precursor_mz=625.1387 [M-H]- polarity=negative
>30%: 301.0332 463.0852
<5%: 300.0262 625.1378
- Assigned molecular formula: C27H30O17
- Chemical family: Flavonoids / Flavonoid glycosides
- Metabolite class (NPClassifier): Shikimates and Phenylpropanoids / Flavonoids
- Record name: Quercetin 3,4'-diglucoside
- Assigned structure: O=c1c(OC2OC(CO)C(O)C(O)C2O)c(-c2ccc(OC3OC(CO)C(O)C(O)C3O)c(O)c2)oc2cc(O)cc(O)c12
- Producer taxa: Crocus antalyensis, Allium cepa and 3 more
- Instrument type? Orbitrap ID-X
- Which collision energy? NCE 20
